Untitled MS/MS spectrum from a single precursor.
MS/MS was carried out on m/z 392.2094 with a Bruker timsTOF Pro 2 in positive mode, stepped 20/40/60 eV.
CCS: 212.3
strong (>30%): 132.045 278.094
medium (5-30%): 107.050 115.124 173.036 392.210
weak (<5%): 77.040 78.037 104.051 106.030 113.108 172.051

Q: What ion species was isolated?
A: [M+H]+
Q: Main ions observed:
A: 278.094 C16H12N3O2+, 173.036 C9H5N2O2+, 132.045 C8H6NO+, 115.124 C6H15N2+
Q: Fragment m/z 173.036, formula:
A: C9H5N2O2+
Q: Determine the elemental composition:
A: C22H25N5O2
Q: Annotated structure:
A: c1(NC(=O)c2cc(-c3cccnc3)on2)ccc(CN2CCN(CC)CC2)cc1
Q: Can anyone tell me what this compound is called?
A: N-{4-[(4-ethylpiperazin-1-yl)methyl]phenyl}-5-(pyridin-3-yl)-1,2-oxazole-3-carboxamide
